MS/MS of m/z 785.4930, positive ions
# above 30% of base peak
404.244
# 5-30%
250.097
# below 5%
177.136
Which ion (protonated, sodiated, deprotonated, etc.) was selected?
[2M+Na]+
State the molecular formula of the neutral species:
C22H31N5O
Annotated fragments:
250.097 C15H12N3O+
Any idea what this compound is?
N-{[1-(2-phenylethyl)-1H-imidazol-2-yl]methyl}-3-[(pyrrolidin-1-yl)methyl]pyrrolidine-1-carboxamide
Annotated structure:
O=C(NCc1nccn1CCc1ccccc1)N1CCC(CN2CCCC2)C1
Which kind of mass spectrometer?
Bruker timsTOF Pro 2
CE:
40 eV
CCS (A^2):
286.2
